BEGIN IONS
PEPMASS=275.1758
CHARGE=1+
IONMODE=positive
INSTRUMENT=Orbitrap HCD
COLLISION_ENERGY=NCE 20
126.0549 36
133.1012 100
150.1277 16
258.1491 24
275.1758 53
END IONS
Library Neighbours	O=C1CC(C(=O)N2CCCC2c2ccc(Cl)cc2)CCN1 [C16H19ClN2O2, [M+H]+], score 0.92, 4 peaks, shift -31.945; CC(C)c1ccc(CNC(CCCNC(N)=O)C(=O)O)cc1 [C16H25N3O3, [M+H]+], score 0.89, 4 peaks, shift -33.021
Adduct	[M+H]+
Formula	C16H22N2O2
Fragments	258.1491 C16H20NO2+; 150.1277 C10H16N+; 133.1012 C10H13+; 126.0549 C6H8NO2+
Smiles	Cc1cccc(C)c1CCNC(=O)C1CCNC(=O)C1
